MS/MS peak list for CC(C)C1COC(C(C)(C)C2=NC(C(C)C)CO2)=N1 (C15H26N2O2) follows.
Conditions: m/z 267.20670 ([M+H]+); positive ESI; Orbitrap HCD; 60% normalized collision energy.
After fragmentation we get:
41.03845 31 C3H5+
45.03333 28 C2H5O+
68.04916 49 C4H6N+
69.06956 100 C5H9+
70.06482 24 C4H8N+
82.06484 5 C5H8N+
85.07572 6 C4H9N2+
113.07058 11 C5H9N2O+
125.07068 14 C6H9N2O+
139.08635 10 C7H11N2O+
181.13354 34 C10H17N2O+
